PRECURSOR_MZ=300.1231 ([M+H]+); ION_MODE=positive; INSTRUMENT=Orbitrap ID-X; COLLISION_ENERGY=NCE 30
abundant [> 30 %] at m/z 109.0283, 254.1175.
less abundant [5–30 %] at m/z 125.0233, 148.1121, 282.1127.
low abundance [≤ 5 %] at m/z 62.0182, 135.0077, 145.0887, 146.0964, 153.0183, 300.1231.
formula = C17H17NO4
groups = carboxylic acid; amide; benzene ring; furan
smiles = C(=O)(O)Cc1occc1C(=O)N1CCc2ccccc2CC1
